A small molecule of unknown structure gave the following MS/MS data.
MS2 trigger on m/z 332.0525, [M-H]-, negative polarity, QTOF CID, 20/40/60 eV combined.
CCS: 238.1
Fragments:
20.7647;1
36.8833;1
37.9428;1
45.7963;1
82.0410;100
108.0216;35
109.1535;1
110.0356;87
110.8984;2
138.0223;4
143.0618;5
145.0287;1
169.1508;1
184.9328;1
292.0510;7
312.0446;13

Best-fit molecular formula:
C12H11ClF3N5O
Substructure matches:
aniline nitrogen; pyridine; morpholine; trifluoromethyl; aryl chloride
Structure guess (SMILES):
FC(F)(F)c1cnc(N2CCOCC2c2nc[nH]n2)c(Cl)c1
What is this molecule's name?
4-[3-chloro-5-(trifluoromethyl)pyridin-2-yl]-3-(1H-1,2,4-triazol-3-yl)morpholine
